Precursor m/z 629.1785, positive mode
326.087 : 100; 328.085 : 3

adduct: [2M+Na]+
formula: C13H21NO3S2
precursor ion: C26H42N2NaO6S4+
instrument: Bruker timsTOF Pro 2
collision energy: 40 eV
ccs: 245.3
